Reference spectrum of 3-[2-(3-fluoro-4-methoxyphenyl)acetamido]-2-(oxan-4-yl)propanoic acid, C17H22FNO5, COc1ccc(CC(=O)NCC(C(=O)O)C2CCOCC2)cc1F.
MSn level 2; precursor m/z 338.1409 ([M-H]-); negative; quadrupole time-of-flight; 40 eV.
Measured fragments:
124.0332 : 8% | 143.0710 : 8% | 172.0983 : 100%
CCS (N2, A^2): 179.4
